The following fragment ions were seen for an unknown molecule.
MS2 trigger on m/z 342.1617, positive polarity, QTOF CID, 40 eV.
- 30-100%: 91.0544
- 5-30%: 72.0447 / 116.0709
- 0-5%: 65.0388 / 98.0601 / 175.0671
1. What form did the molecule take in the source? [M+H]+
2. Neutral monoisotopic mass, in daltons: 341.1540
3. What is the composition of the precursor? C19H21FN3O2+
4. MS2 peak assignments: 116.0709 C5H10NO2+; 98.0601 C5H8NO+; 91.0544 C7H7+; 72.0447 C3H6NO+
5. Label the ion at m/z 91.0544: C7H7+
6. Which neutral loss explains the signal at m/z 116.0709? C14H11FN2
7. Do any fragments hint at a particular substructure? 91.0544 = benzyl/tropylium
8. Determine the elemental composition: C19H20FN3O2
9. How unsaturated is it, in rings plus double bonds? 11
10. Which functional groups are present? amide; aniline nitrogen; nitrile; benzene ring; aryl fluoride
11. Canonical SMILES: CC(OCc1ccccc1)C(=O)NCCNc1cccc(F)c1C#N
